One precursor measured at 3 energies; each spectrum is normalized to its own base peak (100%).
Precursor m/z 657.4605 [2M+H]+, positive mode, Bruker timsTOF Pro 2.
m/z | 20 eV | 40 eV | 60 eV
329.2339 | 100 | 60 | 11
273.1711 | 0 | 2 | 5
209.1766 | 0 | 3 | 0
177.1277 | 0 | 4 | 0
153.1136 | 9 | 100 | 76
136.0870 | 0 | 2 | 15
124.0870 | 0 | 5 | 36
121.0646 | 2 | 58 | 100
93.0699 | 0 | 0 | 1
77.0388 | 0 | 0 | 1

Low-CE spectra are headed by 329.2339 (C19H29N4O+); high-CE spectra are headed by 121.0646 (C8H9O+).
FRAGMENTS	329.2339 C19H29N4O+, 153.1136 C7H13N4+, 136.0870 C7H10N3+, 124.0870 C6H10N3+, 121.0646 C8H9O+
FORMULA	C19H28N4O
SMILES	c1(OC(C)(C)C)ccc(C(C)NCc2nnc3n2CCCC3)cc1
NAME	{1-[4-(tert-butoxy)phenyl]ethyl}({5H,6H,7H,8H-[1,2,4]triazolo[4,3-a]pyridin-3-yl}methyl)amine
